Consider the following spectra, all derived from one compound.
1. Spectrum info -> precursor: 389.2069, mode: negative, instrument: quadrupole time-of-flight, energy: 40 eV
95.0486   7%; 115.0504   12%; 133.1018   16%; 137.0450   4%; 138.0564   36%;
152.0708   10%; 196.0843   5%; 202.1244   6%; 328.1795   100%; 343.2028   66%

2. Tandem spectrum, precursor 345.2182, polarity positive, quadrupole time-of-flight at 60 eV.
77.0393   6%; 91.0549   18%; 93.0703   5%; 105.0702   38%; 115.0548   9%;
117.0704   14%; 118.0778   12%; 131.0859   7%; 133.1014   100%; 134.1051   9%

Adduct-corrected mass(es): 344.2087 from 389.2069 as [M+HCOO]-; 344.2109 from 345.2182 as [M+H]+.
What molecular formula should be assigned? C20H28N2O3. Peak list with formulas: from the [M+HCOO]- precursor, 343.2028 C20H27N2O3-; 328.1795 C19H24N2O3-; 138.0564 C7H8NO2-; 133.1018 C10H13-; 115.0504 C4H7N2O2-. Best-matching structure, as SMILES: Cc1cc(C)c(CNC(CO)CNC(=O)c2cc(C)oc2C)c(C)c1.
